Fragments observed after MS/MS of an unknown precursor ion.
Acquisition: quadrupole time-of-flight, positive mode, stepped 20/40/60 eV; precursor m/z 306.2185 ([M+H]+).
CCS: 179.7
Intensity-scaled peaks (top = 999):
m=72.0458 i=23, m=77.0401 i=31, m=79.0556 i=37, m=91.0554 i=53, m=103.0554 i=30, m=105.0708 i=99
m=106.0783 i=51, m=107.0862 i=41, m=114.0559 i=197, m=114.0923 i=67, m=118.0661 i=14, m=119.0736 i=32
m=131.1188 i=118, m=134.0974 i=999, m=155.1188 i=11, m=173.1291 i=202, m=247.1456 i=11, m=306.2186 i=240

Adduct [M+H]+ -> M = 306.2185 - 1.0073 = 305.2112 Da
The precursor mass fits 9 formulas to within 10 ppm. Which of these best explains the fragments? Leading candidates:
C14H28FN3O3 -0.8 ppm, 35%
C17H27N3O2 +2.9 ppm, 95%
C10H24FN9O +8.0 ppm, 30%
The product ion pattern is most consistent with C17H27N3O2 (mass error +2.9 ppm, RDBE 6).
Identify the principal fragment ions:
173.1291 C8H17N2O2+, loss of C9H11N
134.0974 C9H12N+, loss of C8H16N2O2
131.1188 C6H15N2O+, loss of C11H13NO
114.0923 C6H12NO+, loss of C11H16N2O
114.0559 C5H8NO2+, loss of C12H20N2
105.0708 C8H9+, loss of C9H19N3O2
91.0554 C7H7+, loss of C10H21N3O2
Interpreted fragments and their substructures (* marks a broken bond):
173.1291 *CC(=O)NCCC(=O)NC(C)C
134.0974 *CNc1cc(C)cc(C)c1
131.1188 *NCCC(=O)NC(C)C
114.0923 *CCC(=O)NC(C)C
What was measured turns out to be Cc1cc(C)cc(NCCC(=O)NCCC(=O)NC(C)C)c1, i.e. C17H27N3O2.
